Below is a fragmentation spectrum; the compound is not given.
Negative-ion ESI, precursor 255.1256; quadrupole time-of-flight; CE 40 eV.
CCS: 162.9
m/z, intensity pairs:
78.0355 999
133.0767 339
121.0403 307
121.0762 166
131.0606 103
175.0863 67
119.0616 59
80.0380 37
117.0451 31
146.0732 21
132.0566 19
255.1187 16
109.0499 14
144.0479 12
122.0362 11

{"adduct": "[M-H]-", "formula": "C14H16N4O", "smiles": "O=C(NCC1CCn2ccnc2C1)c1ccncc1"}
